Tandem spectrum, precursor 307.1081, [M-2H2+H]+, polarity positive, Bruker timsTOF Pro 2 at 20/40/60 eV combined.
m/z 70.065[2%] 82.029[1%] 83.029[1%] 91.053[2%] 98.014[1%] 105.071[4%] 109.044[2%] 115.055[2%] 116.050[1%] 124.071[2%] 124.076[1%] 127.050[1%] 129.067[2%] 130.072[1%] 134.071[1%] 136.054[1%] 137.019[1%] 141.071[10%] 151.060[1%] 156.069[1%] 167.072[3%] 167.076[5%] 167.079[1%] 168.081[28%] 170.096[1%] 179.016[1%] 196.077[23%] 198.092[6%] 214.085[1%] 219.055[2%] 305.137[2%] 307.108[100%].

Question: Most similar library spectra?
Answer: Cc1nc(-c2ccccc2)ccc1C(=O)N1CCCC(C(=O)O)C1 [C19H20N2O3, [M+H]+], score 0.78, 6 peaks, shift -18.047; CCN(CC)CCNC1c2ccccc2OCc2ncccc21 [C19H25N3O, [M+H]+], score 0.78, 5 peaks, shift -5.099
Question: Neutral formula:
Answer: C18H18N2O3
Question: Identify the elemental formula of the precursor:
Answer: C18H15N2O3+
Question: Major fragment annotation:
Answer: 198.092 C13H12NO+; 196.077 C13H10NO+; 168.081 C12H10N+
Question: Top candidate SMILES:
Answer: Cc1nc(-c2ccccc2)ccc1C(=O)N1CCCC1C(=O)O
